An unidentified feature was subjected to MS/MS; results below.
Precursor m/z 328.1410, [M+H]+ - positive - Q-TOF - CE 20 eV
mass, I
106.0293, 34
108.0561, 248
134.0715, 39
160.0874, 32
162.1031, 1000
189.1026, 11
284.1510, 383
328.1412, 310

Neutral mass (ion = [M+H]+): 328.1410 - 1.0073 = 327.1337 Da.
Formula: C16H17N5O3, +1.8 ppm, RDBE 11 (one of 40 candidates at 10 ppm).
Main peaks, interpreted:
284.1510 C15H18N5O+, loss of carbon dioxide (CO2)
162.1031 C9H12N3+, loss of C7H6N2O3
160.0874 C9H10N3+, loss of C7H8N2O3
134.0715 C7H8N3+, loss of C9H10N2O3
108.0561 C5H6N3+, loss of C11H12N2O3
106.0293 C6H4NO+, loss of C10H14N4O2
Rough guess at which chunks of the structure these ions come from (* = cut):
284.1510 *c1ccc(C(=O)NC2CCN(c3ncccn3)CC2)cn1
162.1031 *C1CCN(c2ncccn2)CC1
160.0874 *C1CCN(c2ncccn2)CC1
The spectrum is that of 5-{[1-(pyrimidin-2-yl)piperidin-4-yl]carbamoyl}pyridine-2-carboxylic acid, C16H17N5O3, SMILES O=C(NC1CCN(c2ncccn2)CC1)c1ccc(C(=O)O)nc1.
